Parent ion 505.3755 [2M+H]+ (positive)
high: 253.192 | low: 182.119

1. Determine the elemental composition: C14H24N2O2
2. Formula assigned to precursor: C28H49N4O4+
3. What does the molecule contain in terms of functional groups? amide, lactam
4. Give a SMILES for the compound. CCCN(C(=O)C1CC(=O)N(C(C)C)C1)C1CC1
5. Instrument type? Bruker timsTOF Pro 2
6. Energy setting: 20 eV
7. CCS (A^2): 225.8
